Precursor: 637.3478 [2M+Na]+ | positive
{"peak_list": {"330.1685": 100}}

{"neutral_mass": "307.1784", "formula": "C17H25NO4", "instrument": "Bruker timsTOF Pro 2", "collision_energy": "20/40/60 eV combined", "ccs": "255.4"}
